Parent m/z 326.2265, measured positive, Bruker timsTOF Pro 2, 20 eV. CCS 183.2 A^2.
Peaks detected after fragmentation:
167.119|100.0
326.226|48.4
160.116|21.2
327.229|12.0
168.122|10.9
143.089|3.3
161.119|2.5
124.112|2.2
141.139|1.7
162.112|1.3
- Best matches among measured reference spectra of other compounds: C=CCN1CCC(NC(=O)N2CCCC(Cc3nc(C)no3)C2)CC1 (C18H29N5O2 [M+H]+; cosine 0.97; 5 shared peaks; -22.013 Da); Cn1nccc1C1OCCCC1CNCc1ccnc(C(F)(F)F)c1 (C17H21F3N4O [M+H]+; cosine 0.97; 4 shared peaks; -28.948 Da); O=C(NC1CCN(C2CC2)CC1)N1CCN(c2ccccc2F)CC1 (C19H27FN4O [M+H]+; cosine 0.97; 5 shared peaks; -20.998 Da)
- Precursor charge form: [M+H]+
- exact_mass_neutral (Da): 325.2188
- What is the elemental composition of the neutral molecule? C17H31N3OS
- Annotate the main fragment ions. 167.119 C9H15N2O+; 160.116 C8H18NS+; 143.089 C8H15S+
- Structural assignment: CCSC1CCCCC1NC(=O)NC1CCN(C2CC2)CC1
